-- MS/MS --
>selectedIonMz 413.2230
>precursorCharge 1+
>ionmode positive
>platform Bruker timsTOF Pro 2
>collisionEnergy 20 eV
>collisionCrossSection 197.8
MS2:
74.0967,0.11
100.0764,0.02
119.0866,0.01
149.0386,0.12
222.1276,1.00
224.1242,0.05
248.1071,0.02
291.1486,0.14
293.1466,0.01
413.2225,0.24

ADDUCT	[M+H]+
FORMULA	C19H32N4O4S
FRAGMENTS	291.1486 C11H23N4O3S+; 74.0967 C4H12N+
SMILES	CCN(CC)S(=O)(=O)N1CCN(C(=O)NCCOc2ccc(C)cc2C)CC1
